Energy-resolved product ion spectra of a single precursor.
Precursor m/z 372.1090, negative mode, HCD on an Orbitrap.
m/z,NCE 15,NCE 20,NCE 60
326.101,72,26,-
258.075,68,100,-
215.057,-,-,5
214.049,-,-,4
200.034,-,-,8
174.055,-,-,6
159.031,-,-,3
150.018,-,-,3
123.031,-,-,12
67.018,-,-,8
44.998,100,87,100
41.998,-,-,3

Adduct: [M+HCOO]-
Formula: C18H17NO5
Smiles: COc1ccc(C(=O)NCC(O)(c2ccoc2)c2ccco2)cc1
